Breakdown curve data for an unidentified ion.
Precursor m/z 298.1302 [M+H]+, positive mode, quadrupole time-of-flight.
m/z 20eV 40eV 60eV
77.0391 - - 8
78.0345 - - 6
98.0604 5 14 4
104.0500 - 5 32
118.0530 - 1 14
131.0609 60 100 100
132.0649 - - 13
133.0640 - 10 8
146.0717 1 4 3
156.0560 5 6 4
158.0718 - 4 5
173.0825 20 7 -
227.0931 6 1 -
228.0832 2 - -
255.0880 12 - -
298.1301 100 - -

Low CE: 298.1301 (C15H16N5O2+) most intense. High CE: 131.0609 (C8H7N2+) most intense.
FORMULA: C15H15N5O2
SMILES: CN1CC(c2nc(Cc3c[nH]c4ncccc34)no2)CC1=O
